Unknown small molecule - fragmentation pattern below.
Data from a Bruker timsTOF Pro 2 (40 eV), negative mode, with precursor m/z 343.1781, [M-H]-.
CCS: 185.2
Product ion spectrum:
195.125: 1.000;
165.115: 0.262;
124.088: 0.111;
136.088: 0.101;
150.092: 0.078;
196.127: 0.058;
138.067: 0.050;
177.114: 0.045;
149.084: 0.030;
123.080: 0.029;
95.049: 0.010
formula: C18H24N4O3
smiles: CCCc1n[nH]c(C2CN(C(=O)C(OC)c3ccccc3)CCO2)n1
